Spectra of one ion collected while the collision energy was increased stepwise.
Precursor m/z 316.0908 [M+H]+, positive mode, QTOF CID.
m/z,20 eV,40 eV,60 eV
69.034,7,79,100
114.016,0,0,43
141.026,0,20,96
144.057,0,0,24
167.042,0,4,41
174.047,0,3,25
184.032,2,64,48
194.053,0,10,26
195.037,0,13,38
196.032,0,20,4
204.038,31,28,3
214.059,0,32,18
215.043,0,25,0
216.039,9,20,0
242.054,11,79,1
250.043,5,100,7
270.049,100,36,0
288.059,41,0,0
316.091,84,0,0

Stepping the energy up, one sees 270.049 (C11H7F3N3O2+) lose its lead to 69.034 (C4H5O+).
{"formula": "C13H12F3N3O3", "smiles": "FC(F)(F)c1ccc(-c2noc(CC3CCOC3)n2)c(=O)[nH]1", "name": "3-{5-[(oxolan-3-yl)methyl]-1,2,4-oxadiazol-3-yl}-6-(trifluoromethyl)-1,2-dihydropyridin-2-one"}
